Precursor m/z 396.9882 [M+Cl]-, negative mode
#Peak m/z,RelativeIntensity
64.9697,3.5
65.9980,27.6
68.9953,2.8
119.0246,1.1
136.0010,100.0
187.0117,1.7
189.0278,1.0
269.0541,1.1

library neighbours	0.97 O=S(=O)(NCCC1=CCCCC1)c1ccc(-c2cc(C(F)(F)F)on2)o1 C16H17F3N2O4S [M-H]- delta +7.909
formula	C13H9F3N2O5S
groups	sulfonamide, furan, trifluoromethyl
smiles	O=S(=O)(NCc1ccco1)c1ccc(-c2cc(C(F)(F)F)on2)o1
name	N-[(FURAN-2-YL)METHYL]-5-[5-(TRIFLUOROMETHYL)-1,2-OXAZOL-3-YL]FURAN-2-SULFONAMIDE
instrument	Orbitrap ID-X
collision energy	NCE 60
